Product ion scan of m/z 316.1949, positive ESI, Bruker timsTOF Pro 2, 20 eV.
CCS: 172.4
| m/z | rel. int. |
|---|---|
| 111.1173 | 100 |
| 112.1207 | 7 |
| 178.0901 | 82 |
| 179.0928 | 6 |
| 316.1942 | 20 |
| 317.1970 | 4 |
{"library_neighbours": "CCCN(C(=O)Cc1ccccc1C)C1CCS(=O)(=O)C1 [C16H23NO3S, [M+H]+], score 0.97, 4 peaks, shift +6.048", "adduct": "[M+H]+", "neutral_mass": "315.1868", "formula": "C16H29NO3S", "rdbe": "3", "groups": "amide, sulfone, piperidine", "smiles": "CCS(=O)(=O)C1CCN(C(=O)C2(C)CCCCCC2)CC1", "name": "4-(ethanesulfonyl)-1-(1-methylcycloheptanecarbonyl)piperidine"}
